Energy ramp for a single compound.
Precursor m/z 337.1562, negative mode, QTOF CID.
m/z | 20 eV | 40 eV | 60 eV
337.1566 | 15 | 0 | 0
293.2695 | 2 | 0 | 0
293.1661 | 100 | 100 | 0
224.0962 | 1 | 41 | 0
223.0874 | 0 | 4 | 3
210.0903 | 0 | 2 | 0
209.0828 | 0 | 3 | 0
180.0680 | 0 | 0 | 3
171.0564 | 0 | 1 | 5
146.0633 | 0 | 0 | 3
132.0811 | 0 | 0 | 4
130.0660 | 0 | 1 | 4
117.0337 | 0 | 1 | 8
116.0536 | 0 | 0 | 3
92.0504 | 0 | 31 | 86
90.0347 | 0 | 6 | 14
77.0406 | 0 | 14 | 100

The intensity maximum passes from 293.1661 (C19H21N2O-) at low energy to 77.0406 (C6H5-) at high energy.
{"adduct": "[M-H]-", "fragments": "293.1661 C19H21N2O-; 224.0962 C14H12N2O-; 92.0504 C6H6N-; 90.0347 C6H4N-; 77.0406 C6H5-", "formula": "C20H22N2O3", "smiles": "Cc1nc(C(=O)N(Cc2ccccc2)C(C)C2CC2)ccc1C(=O)O"}
